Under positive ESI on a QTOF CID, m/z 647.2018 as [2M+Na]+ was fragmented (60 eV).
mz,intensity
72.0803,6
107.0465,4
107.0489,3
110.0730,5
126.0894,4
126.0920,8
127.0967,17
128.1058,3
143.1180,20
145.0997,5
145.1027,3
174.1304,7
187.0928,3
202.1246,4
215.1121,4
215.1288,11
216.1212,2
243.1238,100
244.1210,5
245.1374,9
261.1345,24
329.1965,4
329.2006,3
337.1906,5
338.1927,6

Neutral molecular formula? C13H17FN4O2S
What's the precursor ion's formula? C26H34F2N8NaO4S2+
Major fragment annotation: 127.0967 C5H11N4+
How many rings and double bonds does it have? 7
Deduced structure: Cc1cc(S(=O)(=O)Nc2nc(C(C)C)nn2C)ccc1F
